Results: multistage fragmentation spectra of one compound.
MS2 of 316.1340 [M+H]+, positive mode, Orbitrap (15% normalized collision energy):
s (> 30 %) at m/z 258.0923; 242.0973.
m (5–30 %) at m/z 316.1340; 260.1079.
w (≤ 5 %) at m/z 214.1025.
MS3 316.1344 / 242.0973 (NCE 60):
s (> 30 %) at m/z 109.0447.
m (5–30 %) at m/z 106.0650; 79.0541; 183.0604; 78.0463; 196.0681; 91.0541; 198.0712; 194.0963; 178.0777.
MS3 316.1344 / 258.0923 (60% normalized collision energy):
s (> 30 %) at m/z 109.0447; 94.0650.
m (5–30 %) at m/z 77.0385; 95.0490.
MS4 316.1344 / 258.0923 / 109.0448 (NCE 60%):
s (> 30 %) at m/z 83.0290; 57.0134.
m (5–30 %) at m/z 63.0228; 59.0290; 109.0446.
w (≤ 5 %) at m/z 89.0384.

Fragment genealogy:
C18H19FNO3+, minus C3H6O2 gives C15H13FNO+
C18H19FNO3+, minus C3H6O gives C15H13FNO2+, minus C8H7NO2 gives C7H6F+
formula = C18H18FNO3
smiles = O=C(Cc1ccc(F)cc1)Nc1cccc(C2OCCCO2)c1
